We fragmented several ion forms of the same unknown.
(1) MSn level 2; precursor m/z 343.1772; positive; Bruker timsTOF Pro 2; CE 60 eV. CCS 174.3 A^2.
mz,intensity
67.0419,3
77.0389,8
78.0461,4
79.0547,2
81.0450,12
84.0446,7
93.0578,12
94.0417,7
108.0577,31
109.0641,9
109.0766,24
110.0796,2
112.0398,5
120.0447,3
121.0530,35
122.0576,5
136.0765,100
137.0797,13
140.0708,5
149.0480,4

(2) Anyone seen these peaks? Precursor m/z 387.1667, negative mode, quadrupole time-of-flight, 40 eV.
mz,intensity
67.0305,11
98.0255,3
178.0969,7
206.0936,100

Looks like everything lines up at 342.1699 from 343.1772 as [M+H]+, 342.1685 from 387.1667 as [M+HCOO]- neutral.
Formula	C18H22N4O3
Fragments	from the [M+HCOO]- precursor, 206.0936 C10H12N3O2-, 178.0969 C9H12N3O-, 67.0305 C3H3N2-
Smiles	COc1ccc(N2CC(C(=O)NCCCn3cccn3)CC2=O)cc1
